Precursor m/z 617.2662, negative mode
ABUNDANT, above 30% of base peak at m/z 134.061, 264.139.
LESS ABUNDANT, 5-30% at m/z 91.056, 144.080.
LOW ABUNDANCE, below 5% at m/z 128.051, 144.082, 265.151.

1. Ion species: [2M-H]-
2. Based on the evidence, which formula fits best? C19H19NO3
3. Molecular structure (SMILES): CC1Cc2ccccc2CN1C(=O)c1cccc(CC(=O)O)c1
4. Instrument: Bruker timsTOF Pro 2
5. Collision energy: 60 eV
6. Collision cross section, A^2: 242.2
